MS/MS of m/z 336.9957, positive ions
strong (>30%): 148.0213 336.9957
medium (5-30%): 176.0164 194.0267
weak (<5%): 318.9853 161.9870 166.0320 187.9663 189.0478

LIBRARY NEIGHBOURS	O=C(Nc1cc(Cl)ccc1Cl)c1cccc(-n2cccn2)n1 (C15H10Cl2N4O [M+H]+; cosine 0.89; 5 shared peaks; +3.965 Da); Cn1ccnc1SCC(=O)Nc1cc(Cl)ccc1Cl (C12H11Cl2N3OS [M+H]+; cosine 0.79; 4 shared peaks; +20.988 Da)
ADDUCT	[M+H]+
FORMULA	C15H10Cl2N2OS
FRAGMENTS	176.0164 C9H6NOS+, 148.0213 C8H6NS+
GROUPS	amide; benzene ring; thiazole; aryl chloride
SMILES	O=C(Cc1nc2ccccc2s1)Nc1c(Cl)cccc1Cl
INSTRUMENT	Orbitrap ID-X
COLLISION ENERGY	NCE 20%
